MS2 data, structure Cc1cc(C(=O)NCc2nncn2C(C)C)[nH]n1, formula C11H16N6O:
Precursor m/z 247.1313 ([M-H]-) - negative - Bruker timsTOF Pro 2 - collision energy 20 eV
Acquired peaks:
mz,intensity,formula
81.044,90,C4H5N2-
124.051,104,C5H6N3O-
205.084,999,C8H9N6O-
247.130,681,C11H15N6O-
